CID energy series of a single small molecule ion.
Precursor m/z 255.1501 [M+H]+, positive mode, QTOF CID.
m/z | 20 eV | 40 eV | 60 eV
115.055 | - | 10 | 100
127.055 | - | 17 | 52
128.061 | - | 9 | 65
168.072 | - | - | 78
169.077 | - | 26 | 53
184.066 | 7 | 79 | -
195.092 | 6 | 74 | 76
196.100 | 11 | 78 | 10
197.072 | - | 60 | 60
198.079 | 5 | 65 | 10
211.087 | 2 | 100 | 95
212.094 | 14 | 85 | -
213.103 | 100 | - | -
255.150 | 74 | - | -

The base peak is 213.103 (C13H13N2O+) when the collision energy is low and 115.055 (C9H7+) when it is high.
What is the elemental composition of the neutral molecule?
C16H18N2O
Identify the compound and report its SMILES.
CC(=Cc1ccc(OC(C)C)cc1)c1cnccn1
